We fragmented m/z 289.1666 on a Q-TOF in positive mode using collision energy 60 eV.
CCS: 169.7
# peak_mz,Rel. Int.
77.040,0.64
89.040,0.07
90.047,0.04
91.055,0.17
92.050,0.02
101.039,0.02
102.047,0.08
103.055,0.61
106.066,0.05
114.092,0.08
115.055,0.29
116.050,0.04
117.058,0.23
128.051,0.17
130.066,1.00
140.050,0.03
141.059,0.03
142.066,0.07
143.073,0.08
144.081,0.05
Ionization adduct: [M+H]+
What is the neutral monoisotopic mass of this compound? 288.1586
Which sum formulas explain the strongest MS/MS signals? 114.092 C6H12NO+, 91.055 C7H7+, 90.047 C7H6+, 89.040 C7H5+, 77.040 C6H5+
Which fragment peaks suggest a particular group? 91.055 = benzyl/tropylium; 77.040 = phenyl
Write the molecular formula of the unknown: C15H20N4O2
Output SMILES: CC1COCCN1Cc1cn(-c2ccccc2CO)nn1
